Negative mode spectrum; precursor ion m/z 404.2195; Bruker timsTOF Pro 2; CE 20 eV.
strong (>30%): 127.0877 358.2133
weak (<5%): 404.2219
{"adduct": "[M+HCOO]-", "candidate_formulas": "C13H29N9OS (-0.8 ppm), C20H29N3O3 (+1.1 ppm), C17H33N3O3S (-8.3 ppm), C12H30FN5O6 (+9.1 ppm), C17H30F5NO (-9.6 ppm); 28 CHNOPSFCl formulas within 10 ppm", "formula": "C20H29N3O3", "neutral_losses": "CH2O2 (formic acid from the adduct) to 358.2133", "name": "N1-[3-(benzyloxy)-2,2-dimethylcyclobutyl]-N2-methylpyrrolidine-1,2-dicarboxamide", "smiles": "CNC(=O)C1CCCN1C(=O)NC1CC(OCc2ccccc2)C1(C)C"}
